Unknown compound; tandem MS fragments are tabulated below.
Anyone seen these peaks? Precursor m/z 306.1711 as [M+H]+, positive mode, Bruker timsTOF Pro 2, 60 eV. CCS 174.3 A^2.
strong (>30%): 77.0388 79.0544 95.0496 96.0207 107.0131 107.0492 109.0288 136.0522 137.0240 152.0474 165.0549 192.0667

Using [M+H]+, the arithmetic 306.1711 - 1.0073 gives 305.1638 Da for M.
For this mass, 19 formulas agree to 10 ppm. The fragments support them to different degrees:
C10H23N7O2S +1.4 ppm, 86%
C17H23NO4 +3.7 ppm, 100%
C15H25F2NOS +4.4 ppm, 64%
C17H23NO4 was retained as the molecular formula: +3.7 ppm, RDBE 7, best fragment agreement.
Fragments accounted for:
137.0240 C7H5O3+, loss of C10H19NO
109.0288 C6H5O2+, loss of C11H19NO2
107.0131 C6H3O2+, loss of C11H21NO2
95.0496 C6H7O+, loss of C11H17NO3
77.0388 C6H5+, loss of C11H19NO4; phenyl
Our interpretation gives N-cyclopentyl-N-ethyl-8-methoxy-2,3-dihydro-1,4-benzodioxine-6-carboxamide (C17H23NO4): c1c(C(=O)N(CC)C2CCCC2)cc2c(c1OC)OCCO2
